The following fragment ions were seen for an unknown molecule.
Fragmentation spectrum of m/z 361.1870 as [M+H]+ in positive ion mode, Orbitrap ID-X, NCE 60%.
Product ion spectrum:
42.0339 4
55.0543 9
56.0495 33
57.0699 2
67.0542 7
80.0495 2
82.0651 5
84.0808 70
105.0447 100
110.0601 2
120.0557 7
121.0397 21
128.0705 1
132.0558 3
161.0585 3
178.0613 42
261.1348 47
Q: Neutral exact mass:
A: 360.1798
Q: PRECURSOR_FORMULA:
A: C18H25N4O4+
Q: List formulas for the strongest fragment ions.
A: 261.1348 C13H17N4O2+, 105.0447 C6H5N2+, 84.0808 C5H10N+
Q: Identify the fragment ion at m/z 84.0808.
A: C5H10N+
Q: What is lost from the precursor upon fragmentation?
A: C5H8O2 (C5H8O2 (Boc group as isobutene + CO2)) to 261.1348
Q: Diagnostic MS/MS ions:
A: 84.0808 = tetrahydropyridinium (piperidine type)
Q: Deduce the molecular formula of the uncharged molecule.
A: C18H24N4O4
Q: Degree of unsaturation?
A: 9
Q: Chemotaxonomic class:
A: Piperidines / Piperidinecarboxylic acids and derivatives
Q: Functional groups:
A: carbamate, pyridine, piperidine
Q: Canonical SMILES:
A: c1(-c2ccncc2)noc(COC2CCN(C(=O)OC(C)(C)C)CC2)n1
